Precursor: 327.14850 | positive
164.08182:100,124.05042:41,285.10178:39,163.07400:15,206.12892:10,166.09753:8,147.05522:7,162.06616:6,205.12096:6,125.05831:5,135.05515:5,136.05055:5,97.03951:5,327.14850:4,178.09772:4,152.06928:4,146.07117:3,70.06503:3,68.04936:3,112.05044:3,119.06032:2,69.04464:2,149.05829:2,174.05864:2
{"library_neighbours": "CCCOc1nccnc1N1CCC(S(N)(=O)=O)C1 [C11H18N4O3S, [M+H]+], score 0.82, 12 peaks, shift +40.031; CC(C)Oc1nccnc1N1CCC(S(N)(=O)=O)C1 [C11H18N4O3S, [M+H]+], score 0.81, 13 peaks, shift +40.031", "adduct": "[M+H]+", "formula": "C14H22N4O3S", "precursor_ion": "C14H23N4O3S+", "neutral_losses": "C3H6 (propene) to 285.10178", "rdbe": "6", "smiles": "C(CC)Oc1nccnc1N1CCC(NS(=O)(=O)C2CC2)C1", "name": "N-[1-(3-PROPOXYPYRAZIN-2-YL)PYRROLIDIN-3-YL]CYCLOPROPANESULFONAMIDE", "instrument": "Orbitrap ID-X", "collision_energy": "NCE 45"}
